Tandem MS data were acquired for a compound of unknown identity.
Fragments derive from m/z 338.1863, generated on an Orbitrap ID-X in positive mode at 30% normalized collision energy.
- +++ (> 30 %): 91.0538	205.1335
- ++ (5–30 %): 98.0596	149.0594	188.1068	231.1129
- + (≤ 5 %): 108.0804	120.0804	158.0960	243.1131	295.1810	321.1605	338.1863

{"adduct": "[M+H]+", "formula": "C20H23N3O2", "smiles": "C1(CNC(=O)NCc2ccccc2)CC(=O)N(c2ccc(C)cc2)C1"}
